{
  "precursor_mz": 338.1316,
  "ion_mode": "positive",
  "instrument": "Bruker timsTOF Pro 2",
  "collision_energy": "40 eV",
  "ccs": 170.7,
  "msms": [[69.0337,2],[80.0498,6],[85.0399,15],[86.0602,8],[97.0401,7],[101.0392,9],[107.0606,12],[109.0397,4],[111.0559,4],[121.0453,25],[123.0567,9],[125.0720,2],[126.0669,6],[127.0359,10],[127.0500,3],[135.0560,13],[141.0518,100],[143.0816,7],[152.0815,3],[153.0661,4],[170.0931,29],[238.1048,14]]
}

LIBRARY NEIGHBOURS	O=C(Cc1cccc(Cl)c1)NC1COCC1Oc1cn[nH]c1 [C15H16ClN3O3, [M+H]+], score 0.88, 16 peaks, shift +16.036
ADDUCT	[M+H]+
NEUTRAL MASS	337.1238
CANDIDATE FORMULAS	C16H17F2N3O3 (+1.6 ppm), C11H17F6N3O2 (+5.4 ppm), C16H20ClF4N (+6.8 ppm), C9H20FN9S2 (-7.1 ppm), C10H22ClF2N3O5 (+8.1 ppm); 60 CHNOPSFCl formulas within 10 ppm
FORMULA	C16H17F2N3O3
RDBE	9
SMILES	O=C(CCc1cc(F)ccc1F)NC1COCC1Oc1cn[nH]c1
